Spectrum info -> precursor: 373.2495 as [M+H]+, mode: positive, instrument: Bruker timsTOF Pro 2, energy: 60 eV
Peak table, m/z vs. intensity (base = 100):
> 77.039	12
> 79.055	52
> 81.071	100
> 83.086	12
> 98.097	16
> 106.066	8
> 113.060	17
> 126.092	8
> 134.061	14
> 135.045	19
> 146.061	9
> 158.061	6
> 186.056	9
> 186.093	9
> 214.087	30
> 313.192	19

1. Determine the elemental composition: C22H32N2O3
2. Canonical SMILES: COCCC1(C(=O)Nc2ccc(C(=O)N3CCCCC3C)cc2C)CCC1
3. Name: 1-(2-methoxyethyl)-N-[2-methyl-4-(2-methylpiperidine-1-carbonyl)phenyl]cyclobutane-1-carboxamide
